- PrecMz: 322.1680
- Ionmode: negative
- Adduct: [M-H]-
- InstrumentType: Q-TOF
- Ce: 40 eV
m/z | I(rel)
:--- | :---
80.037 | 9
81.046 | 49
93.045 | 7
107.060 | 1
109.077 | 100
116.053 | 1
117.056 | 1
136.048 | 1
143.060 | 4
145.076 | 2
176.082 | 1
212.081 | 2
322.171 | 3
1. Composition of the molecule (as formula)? C18H21N5O
2. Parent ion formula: C18H20N5O-
3. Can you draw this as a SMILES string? c1ccccc1-n1nc(C)c(NC(=O)c2cc(CCC)n[nH]2)c1C
